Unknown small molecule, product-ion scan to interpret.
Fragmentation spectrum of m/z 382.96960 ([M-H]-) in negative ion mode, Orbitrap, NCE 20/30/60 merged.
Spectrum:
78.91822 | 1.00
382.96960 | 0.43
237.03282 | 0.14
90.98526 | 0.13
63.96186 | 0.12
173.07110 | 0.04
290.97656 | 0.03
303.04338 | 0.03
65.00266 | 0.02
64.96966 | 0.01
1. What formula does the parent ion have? C14H12BrN2O4S-
2. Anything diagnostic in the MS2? 78.91822 = bromide
3. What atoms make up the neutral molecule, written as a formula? C14H13BrN2O4S
4. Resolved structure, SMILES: O=C(Nc1cccc(N2CCCS2(=O)=O)c1)c1ccc(Br)o1
